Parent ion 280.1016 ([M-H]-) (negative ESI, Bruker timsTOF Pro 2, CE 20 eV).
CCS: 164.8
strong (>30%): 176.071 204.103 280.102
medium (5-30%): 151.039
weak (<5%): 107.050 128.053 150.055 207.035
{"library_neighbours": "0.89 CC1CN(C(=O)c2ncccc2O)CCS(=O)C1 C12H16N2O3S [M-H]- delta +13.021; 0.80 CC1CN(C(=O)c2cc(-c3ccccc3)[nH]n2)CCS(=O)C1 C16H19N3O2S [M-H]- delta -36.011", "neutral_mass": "281.1086", "candidate_formulas": "C14H19NO3S (+1.1 ppm), C9H20ClN5OS (+4.2 ppm), C10H18F2N3O2P (-5.7 ppm), C14H16FNO4 (+9.0 ppm); 21 CHNOPSFCl formulas within 10 ppm", "formula": "C14H19NO3S", "smiles": "Cc1ccc(O)c(C(=O)N2CCS(=O)CCC2C)c1"}
